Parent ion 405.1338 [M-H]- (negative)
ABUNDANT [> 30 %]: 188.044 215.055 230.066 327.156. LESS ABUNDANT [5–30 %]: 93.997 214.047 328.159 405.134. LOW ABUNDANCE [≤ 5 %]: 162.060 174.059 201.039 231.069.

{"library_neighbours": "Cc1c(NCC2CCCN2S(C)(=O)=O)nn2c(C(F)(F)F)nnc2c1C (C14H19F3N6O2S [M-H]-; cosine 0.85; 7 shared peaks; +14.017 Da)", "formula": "C15H21F3N6O2S", "precursor_ion": "C15H20F3N6O2S-", "fragments": "327.156 C14H18F3N6-, 230.066 C8H7F3N5-, 215.055 C8H6F3N4-, 93.997 CH4NO2S-", "groups": "sulfonamide, piperidine, trifluoromethyl", "smiles": "Cc1c(NCC2CCN(S(C)(=O)=O)CC2)nn2c(C(F)(F)F)nnc2c1C", "instrument": "Bruker timsTOF Pro 2", "collision_energy": "40 eV", "ccs": "191.6"}
